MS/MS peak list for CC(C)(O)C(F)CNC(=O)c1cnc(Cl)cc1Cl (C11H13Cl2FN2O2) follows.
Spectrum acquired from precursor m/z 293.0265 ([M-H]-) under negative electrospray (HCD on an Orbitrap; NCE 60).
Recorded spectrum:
ProductMz | RelativeIntensity | Ion
41.9980 | 100 | CNO-
57.0340 | 3 | C3H5O-
80.0500 | 22 | C5H6N-
82.0656 | 8 | C5H8N-
145.9562 | 34 | 
